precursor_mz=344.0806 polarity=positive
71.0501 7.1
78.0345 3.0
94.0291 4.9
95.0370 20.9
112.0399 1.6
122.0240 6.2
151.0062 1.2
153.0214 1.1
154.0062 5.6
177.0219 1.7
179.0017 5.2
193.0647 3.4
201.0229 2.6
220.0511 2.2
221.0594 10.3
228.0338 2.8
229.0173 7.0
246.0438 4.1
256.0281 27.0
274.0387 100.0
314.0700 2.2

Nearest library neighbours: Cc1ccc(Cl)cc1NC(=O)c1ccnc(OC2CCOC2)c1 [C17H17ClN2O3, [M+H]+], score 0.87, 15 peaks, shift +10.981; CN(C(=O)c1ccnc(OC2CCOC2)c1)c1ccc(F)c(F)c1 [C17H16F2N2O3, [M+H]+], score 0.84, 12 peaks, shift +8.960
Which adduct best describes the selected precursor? [M+H]+
Which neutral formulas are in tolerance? C17H14ClN3O3 (+2.8 ppm), C11H15ClN7O2P (+5.8 ppm), C13H10FN9S (-8.9 ppm); 94 CHNOPSFCl formulas within 10 ppm
Provide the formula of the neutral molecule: C17H14ClN3O3
Main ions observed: 274.0387 C13H9ClN3O2+; 256.0281 C13H7ClN3O+; 71.0501 C4H7O+
Which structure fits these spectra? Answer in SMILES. N#Cc1ccc(NC(=O)c2ccnc(OC3CCOC3)c2)cc1Cl
Record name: N-(3-chloro-4-cyanophenyl)-2-(oxolan-3-yloxy)pyridine-4-carboxamide
Instrument: Bruker timsTOF Pro 2
Energy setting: 40 eV
CCS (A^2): 188.8
